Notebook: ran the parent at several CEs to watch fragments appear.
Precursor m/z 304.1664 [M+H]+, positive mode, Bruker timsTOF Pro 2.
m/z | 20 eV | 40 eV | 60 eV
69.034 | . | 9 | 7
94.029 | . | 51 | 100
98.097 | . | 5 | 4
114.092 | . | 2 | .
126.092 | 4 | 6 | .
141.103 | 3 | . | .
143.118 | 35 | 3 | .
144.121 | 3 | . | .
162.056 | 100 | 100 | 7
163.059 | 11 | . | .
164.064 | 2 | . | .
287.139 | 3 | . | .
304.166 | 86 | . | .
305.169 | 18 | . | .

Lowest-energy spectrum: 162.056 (C9H8NO2+) on top. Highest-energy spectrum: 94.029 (C5H4NO+) on top.
fragments	162.056 C9H8NO2+, 143.118 C7H15N2O+, 94.029 C5H4NO+
formula	C16H21N3O3
name	1-{[2-(furan-2-yl)-5-methyl-1,3-oxazol-4-yl]methyl}-6-methylpiperidine-3-carboxamide
smiles	Cc1oc(-c2ccco2)nc1CN1CC(C(N)=O)CCC1C
